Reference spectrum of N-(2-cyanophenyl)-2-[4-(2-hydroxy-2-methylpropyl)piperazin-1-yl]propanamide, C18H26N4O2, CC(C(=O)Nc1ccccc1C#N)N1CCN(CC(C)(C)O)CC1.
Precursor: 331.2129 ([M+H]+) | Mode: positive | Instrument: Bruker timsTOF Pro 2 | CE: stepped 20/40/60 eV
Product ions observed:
{84.081, 11} {97.076, 53} {98.096, 7} {99.093, 3} {111.092, 16} {112.099, 9} {140.131, 21} {156.126, 5}
{167.155, 17} {185.165, 21} {313.202, 33} {331.213, 100}
CCS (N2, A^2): 180.3
